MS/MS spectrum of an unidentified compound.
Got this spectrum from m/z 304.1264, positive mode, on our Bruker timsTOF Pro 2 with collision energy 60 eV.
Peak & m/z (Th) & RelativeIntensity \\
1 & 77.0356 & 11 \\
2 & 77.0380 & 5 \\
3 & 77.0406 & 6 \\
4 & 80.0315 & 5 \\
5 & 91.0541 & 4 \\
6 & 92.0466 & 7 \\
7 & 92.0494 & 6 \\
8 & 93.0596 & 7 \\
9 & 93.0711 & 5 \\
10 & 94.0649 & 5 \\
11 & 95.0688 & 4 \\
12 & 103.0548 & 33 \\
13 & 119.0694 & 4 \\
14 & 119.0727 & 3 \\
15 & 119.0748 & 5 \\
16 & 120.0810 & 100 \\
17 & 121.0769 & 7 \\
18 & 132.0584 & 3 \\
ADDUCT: [M+H]+
FORMULA: C13H16F3N3O2
SMILES: CC(=O)Nc1cccc(C(C)NC(=O)NCC(F)(F)F)c1
NAME: N-[3-(1-{[(2,2,2-trifluoroethyl)carbamoyl]amino}ethyl)phenyl]acetamide
